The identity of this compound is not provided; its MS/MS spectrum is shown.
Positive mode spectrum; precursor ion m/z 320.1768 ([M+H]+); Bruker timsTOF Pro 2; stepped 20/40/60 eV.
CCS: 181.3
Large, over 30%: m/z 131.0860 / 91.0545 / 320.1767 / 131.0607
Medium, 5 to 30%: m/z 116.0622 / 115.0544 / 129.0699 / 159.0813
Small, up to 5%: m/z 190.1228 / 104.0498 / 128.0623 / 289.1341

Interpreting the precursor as [M+H]+ gives M = 320.1768 - 1.0073, i.e. 319.1695 Da.
Even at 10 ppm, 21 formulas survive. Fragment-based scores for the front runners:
C17H22FN3O2 -0.3 ppm, 100%
C18H26NO2P -1.9 ppm, 85%
C20H21N3O +3.3 ppm, 100%
C17H25N3OS -7.2 ppm, 99%
C13H18FN9 +8.2 ppm, 94%
Result: C20H21N3O (+3.3 ppm, RDBE 12). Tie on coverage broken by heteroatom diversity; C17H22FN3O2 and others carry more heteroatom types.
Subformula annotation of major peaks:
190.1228 C12H16NO+, loss of C8H6N2
159.0813 C11H11O+, loss of C9H11N3
131.0860 C10H11+, loss of C10H11N3O
131.0607 C8H7N2+, loss of C12H15NO
129.0699 C10H9+, loss of C10H13N3O
116.0622 C9H8+, loss of C11H14N3O
115.0544 C9H7+, loss of C11H15N3O
91.0545 C7H7+, loss of C13H15N3O
Suggested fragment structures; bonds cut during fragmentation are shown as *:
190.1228 *N(C)C(=O)C1(c2cccc(C)c2)CC1
159.0813 *C(=O)C1(c2cccc(C)c2)CC1
131.0860 *C1(c2cccc(C)c2)CC1
131.0607 *Cc1nc2ccccc2[nH]1
Taken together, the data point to N-[(1H-1,3-benzodiazol-2-yl)methyl]-N-methyl-1-(3-methylphenyl)cyclopropane-1-carboxamide (C20H21N3O; Cc1cccc(C2(C(=O)N(C)Cc3nc4ccccc4[nH]3)CC2)c1).
